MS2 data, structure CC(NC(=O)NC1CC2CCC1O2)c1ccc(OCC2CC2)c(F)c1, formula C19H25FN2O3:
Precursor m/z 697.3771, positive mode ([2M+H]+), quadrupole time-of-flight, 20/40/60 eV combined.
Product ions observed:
# faint (below 5%)
97.064 [C6H9O+] 157.096 [C7H13N2O2+] 183.114 96.079 [C6H10N+]
# moderate (5-30%)
193.102 [C12H14FO+]
# intense (above 30% of base peak)
349.193 [C19H26FN2O3+] 114.092 [C6H12NO+] 139.056 [C8H8FO+]
Ion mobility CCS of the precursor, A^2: 262.9
